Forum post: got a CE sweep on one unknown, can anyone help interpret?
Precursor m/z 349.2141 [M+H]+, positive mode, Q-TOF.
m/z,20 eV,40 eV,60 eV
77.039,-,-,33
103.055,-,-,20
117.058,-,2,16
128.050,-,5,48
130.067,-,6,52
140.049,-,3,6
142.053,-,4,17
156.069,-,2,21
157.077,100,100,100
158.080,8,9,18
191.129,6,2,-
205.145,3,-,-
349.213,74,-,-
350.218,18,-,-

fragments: 157.077 C10H9N2+, 156.069 C10H8N2+, 142.053 C9H6N2+, 128.050 C9H6N+, 77.039 C6H5+
formula: C20H24N6
smiles: c1ccc(-n2cc(CNC3CCCN(c4ccc(C)nn4)C3)cn2)cc1
